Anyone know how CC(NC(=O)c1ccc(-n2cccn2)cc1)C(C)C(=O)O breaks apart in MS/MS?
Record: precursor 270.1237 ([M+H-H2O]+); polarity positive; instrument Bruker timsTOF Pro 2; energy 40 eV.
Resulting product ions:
strong (>30%): 143.0615 171.0561
medium (5-30%): 116.0503 142.0538 183.0675 210.0565
weak (<5%): 83.0496 117.0447
